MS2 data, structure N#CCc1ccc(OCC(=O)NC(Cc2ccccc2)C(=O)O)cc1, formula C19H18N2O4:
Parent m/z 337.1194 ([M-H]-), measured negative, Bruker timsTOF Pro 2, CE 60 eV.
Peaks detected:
ms2 = {91.055: (0.10, "C7H7-"), 102.034: (0.07, "C7H4N-"), 103.055: (1.00, "C8H7-"), 108.031: 0.19, 113.011: (0.10, "C4H3NO3-"), 116.052: (0.10, "C8H6N-"), 119.049: (0.34, "C8H7O-"), 130.044: (0.08, "C9H6O-"), 131.038: (0.07, "C8H5NO-"), 143.061: (0.18, "C9H7N2-"), 144.046: (0.77, "C9H6NO-"), 147.043: 0.39}
Collision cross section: 180.3
